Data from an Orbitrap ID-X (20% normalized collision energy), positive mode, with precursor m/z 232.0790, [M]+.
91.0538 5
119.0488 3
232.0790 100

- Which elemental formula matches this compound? C13H14NOS+
- Class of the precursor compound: Organic oxygen compounds > Organooxygen compounds > Carbonyl compounds
- Compound: Alagebrium
- Give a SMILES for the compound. Cc1sc[n+](CC(=O)c2ccccc2)c1C
